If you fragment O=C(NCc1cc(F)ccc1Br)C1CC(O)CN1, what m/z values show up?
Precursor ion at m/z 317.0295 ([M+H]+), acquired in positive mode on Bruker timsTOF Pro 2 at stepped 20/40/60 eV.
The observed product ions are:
BEGIN PEAKS
86.060		999
317.030		523
186.956		122
68.050		79
203.982		38
END PEAKS
